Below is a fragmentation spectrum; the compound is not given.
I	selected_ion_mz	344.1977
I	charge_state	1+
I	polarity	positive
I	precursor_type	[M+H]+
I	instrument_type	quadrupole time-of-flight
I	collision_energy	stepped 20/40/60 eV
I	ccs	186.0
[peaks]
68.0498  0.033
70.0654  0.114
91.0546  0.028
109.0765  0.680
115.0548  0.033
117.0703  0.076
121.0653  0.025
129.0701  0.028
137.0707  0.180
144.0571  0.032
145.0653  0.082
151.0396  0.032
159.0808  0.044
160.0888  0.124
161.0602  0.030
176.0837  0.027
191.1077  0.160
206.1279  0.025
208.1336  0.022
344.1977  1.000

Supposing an [M+H]+ ion, M works out to 344.1977 - 1.0073 = 343.1904 Da.
Of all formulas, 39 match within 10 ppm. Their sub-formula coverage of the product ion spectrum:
C12H25N9OS +0.4 ppm, 100%
C19H25N3O3 +2.4 ppm, 100%
C14H26ClN7O +4.9 ppm, 89%
C13H26N7O2P +5.4 ppm, 98%
C12H22FN9O2 +6.9 ppm, 98%
Tie-break: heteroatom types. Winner C19H25N3O3 (+2.4 ppm, RDBE 9); runner-up C12H25N9OS needs more element kinds.
The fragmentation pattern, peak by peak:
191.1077 C12H15O2+, loss of C7H11N3O
160.0888 C9H10N3+, loss of C10H16O3
145.0653 C10H9O+, loss of C9H17N3O2
137.0707 C7H9N2O+, loss of C12H17NO2
117.0703 C9H9+, loss of C10H17N3O3
109.0765 C6H9N2+, loss of C13H17NO3
70.0654 C4H8N+, loss of C15H18N2O3; pyrrolinium (proline/pyrrolidine immonium)
Bond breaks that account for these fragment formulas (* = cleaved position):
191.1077 *CCCC(*)c1ccc(OC)c(OC)c1
137.0707 *C(=O)Cc1c(C)n[nH]c1C
109.0765 *Cc1c(C)n[nH]c1C
70.0654 *C1CCCN1*
Pretty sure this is COc1ccc(C2CCCN2C(=O)Cc2c(C)n[nH]c2C)cc1OC - formula checks out as C19H25N3O3.
